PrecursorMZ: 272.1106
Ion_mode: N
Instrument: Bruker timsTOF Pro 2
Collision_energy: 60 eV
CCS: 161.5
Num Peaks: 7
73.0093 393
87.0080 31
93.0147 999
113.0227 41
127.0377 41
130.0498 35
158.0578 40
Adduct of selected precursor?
[M-H]-
Calc. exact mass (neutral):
273.1176
Which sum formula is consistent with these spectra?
C13H17F2NO3
What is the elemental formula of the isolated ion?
C13H16F2NO3-
Report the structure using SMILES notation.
CCN(Cc1c(F)cccc1F)CC(C)(O)C(=O)O
Substance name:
3-{[(2,6-difluorophenyl)methyl](ethyl)amino}-2-hydroxy-2-methylpropanoic acid
